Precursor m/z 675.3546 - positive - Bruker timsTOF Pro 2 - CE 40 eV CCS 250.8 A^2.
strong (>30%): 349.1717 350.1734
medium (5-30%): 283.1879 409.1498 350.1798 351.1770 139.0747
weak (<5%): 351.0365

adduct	[2M+Na]+
formula	C14H25F3N2O3
fragments	139.0747 C8H11O2+
groups	amide; alcohol; tertiary amine; morpholine; trifluoromethyl
smiles	CC(C)(C)CC(CO)NC(=O)C1COCCN1CC(F)(F)F
